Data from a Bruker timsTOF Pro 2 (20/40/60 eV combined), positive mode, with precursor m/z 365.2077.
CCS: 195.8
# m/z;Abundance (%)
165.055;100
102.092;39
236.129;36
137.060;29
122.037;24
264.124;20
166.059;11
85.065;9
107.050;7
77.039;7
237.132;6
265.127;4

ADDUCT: [M+H]+
FORMULA: C19H28N2O5
SMILES: c1(OC)cc(OC)cc(C(=O)NC(C(=O)NCC2CCCO2)C(C)C)c1
